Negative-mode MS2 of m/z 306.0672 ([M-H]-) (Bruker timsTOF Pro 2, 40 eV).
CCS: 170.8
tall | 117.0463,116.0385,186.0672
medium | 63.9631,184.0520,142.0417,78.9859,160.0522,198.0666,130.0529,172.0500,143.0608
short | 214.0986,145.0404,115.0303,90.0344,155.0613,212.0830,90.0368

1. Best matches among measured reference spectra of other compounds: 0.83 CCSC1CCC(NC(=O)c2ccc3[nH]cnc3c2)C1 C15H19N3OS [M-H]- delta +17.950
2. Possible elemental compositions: C12H11ClFN7 (-1.2 ppm), C12H13N5O3S (+1.8 ppm), C8H18FNO8S (+2.5 ppm); 60 CHNOPSFCl formulas within 10 ppm
3. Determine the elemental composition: C12H13N5O3S
4. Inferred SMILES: O=C(NC1CCS(=O)(=O)C1)c1cccc(-n2cnnn2)c1
